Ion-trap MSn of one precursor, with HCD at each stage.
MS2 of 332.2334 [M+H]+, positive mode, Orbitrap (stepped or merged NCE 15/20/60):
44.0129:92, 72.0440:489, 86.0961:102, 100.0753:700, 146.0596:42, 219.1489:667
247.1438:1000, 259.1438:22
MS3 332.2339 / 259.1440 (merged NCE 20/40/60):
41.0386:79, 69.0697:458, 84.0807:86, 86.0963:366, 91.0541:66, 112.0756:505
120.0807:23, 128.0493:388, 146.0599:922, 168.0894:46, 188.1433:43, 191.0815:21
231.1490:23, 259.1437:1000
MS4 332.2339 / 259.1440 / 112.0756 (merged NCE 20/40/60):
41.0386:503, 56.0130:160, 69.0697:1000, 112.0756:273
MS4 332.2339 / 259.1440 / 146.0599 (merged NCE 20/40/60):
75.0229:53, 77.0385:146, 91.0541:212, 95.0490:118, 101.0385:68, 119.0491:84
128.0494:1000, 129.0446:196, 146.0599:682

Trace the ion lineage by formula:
C19H30N3O2+, minus C4H11N gives C15H19N2O2+, minus C9H9NO gives C6H10NO+
C19H30N3O2+, minus C4H11N gives C15H19N2O2+, minus C6H11NO gives C9H8NO+
Formula: C19H29N3O2
Smiles: CCN(CC)C(=O)NC(Cc1ccccc1)C(=O)N1CCCCC1
